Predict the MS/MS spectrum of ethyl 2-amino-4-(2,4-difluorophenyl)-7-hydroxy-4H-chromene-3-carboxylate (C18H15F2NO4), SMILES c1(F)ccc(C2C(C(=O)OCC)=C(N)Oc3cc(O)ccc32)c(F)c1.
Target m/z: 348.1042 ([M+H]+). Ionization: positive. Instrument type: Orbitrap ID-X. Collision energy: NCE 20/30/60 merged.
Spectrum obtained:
intense [above 30% of base peak]: m/z 235.0563	348.1042	215.0504
moderate [5-30%]: m/z 302.0622	86.0236	127.0354	320.0727	189.0511	68.9970	167.0303
faint [below 5%]: m/z 187.0555	274.0671	68.0130	159.0605	137.0232	114.0547	217.0461	162.0550
